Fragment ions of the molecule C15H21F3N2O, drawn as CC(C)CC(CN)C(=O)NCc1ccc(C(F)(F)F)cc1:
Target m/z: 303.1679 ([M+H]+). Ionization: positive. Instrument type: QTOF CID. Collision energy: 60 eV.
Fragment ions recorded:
tall (above 30% of base peak): m/z 109.045 [C7H6F+]	159.042 [C8H6F3+]
medium (5-30%): m/z 119.030 [C8H4F+]	139.036
short (below 5%): m/z 79.055	81.071 [C6H9+]	83.030
